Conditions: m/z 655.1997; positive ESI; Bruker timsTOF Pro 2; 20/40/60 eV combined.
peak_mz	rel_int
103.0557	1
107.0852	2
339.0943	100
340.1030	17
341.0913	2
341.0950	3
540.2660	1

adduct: [2M+Na]+
neutral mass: 316.1057
formula: C14H18F2N2O2S
smiles: CCC(CSC)N(C)C(=O)C(=O)Nc1cc(F)cc(F)c1
name: N'-(3,5-difluorophenyl)-N-methyl-N-[1-(methylsulfanyl)butan-2-yl]ethanediamide
